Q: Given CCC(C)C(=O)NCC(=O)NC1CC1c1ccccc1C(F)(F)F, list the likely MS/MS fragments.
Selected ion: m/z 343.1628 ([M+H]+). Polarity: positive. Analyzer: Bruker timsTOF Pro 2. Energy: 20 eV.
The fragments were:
above 30% of base peak: 142.087 [C7H12NO2+],185.058 [C10H8F3+],202.085 [C12H12NO2+],259.106 [C12H14F3N2O+] | 5-30%: 85.066 [C5H9O+],86.098 [C5H12N+],114.092 [C6H12NO+],162.072,182.078,325.152 [C17H20F3N2O+] | below 5%: 165.052,239.099 [C12H13F2N2O+],343.162 [C17H22F3N2O2+]
CCS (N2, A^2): 253.9
